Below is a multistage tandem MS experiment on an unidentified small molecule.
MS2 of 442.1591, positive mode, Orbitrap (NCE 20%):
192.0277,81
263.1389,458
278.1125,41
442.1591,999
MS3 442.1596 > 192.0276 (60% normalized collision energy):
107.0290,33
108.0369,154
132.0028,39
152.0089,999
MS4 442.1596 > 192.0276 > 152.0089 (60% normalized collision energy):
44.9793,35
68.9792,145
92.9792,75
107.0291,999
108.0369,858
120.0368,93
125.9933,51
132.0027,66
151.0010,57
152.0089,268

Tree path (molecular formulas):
C23H25FN3O3S+ -(C13H18N2O3)-> C10H7FNS+ -(C2H2N)-> C8H5FS+
Q: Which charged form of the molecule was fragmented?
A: [M+H]+
Q: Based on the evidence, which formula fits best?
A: C23H24FN3O3S
Q: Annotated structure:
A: COc1ccccc1OCC(=O)N1CCN(Cc2nc(-c3ccc(F)cc3)cs2)CC1
